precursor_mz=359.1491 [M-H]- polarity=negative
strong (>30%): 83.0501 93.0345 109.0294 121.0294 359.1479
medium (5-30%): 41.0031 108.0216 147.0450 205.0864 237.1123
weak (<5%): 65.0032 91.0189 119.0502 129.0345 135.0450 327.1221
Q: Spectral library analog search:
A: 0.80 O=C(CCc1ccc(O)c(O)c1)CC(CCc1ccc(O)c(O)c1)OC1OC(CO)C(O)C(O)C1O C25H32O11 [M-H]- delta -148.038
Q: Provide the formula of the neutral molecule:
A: C20H24O6
Q: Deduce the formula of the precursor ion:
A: C20H23O6-
Q: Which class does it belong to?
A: Phenylpropanoids and polyketides > Diarylheptanoids > Linear diarylheptanoids
Q: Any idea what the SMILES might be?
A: COC(CCC(=O)CCc1ccc(O)c(O)c1)Cc1ccc(O)c(O)c1
Q: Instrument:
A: Orbitrap ID-X, MSn scans merged into one pseudo-MS2
Q: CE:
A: merged NCE 20/40/45/60
